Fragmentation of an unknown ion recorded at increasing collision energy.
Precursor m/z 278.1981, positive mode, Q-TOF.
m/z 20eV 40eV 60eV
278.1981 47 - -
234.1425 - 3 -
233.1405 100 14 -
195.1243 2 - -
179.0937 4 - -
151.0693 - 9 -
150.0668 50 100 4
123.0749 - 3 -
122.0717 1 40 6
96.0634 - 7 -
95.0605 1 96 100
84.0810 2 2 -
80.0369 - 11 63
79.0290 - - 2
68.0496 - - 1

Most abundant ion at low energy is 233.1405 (C12H17N4O+); at high energy it is 95.0605 (C5H7N2+).
1. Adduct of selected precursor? [M+H]+
2. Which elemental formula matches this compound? C14H23N5O
3. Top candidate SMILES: CN(C)c1cnc(C(=O)N2CCCC(N(C)C)C2)cn1
